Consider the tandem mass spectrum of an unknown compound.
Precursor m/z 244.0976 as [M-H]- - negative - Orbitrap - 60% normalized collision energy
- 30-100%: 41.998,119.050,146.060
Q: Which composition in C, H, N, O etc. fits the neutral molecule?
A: C14H15NO3
Q: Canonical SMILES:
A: O=C(O)c1cccc(C(=O)NC2CC=CCC2)c1
